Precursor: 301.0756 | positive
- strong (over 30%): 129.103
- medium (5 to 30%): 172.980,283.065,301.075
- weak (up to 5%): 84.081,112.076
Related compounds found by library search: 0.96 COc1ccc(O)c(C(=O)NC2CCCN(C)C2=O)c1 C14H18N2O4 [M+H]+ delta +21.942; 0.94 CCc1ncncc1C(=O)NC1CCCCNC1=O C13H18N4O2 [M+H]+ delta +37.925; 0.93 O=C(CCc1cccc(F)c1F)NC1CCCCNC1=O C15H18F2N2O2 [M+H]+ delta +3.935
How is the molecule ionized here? [M+H]+
Empirical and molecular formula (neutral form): C13H14ClFN2O3
Peaks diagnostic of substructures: 84.081 = tetrahydropyridinium (piperidine type)
Can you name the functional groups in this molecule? amide; lactam; phenol; benzene ring; aryl fluoride; aryl chloride
In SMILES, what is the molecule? CN1CCCC(NC(=O)c2cc(F)cc(Cl)c2O)C1=O
Title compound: 3-chloro-5-fluoro-2-hydroxy-N-(1-methyl-2-oxopiperidin-3-yl)benzamide
Instrument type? Bruker timsTOF Pro 2
Which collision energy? 20 eV
CCS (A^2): 162.8
